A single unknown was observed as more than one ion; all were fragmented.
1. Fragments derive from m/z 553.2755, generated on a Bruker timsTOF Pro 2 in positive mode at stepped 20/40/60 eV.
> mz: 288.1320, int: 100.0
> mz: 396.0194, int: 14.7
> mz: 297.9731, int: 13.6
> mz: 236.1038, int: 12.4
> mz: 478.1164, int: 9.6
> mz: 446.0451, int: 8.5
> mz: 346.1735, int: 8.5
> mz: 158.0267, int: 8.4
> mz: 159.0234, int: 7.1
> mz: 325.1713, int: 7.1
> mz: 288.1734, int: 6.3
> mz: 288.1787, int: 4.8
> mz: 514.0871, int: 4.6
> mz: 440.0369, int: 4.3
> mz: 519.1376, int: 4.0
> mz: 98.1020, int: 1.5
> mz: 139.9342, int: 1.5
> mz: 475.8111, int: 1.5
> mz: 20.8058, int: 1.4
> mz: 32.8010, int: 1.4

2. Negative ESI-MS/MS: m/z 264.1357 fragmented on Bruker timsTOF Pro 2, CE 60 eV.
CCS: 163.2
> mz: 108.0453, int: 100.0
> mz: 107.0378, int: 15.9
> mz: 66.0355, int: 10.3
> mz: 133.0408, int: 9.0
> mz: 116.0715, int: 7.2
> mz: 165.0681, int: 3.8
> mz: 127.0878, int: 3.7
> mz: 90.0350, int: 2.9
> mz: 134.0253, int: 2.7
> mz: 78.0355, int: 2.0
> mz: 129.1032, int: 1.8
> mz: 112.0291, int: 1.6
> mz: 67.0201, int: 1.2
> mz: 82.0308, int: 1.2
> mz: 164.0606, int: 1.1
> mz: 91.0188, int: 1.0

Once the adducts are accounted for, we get 265.1431 from 553.2755 as [2M+Na]+, 265.1430 from 264.1357 as [M-H]-.
Question: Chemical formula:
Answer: C13H19N3O3
Question: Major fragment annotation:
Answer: from the [2M+Na]+ precursor, 288.1320 C13H19N3NaO3+
Question: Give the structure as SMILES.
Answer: CCCN(CC(=O)NC)C(=O)c1ccc(C)[nH]c1=O
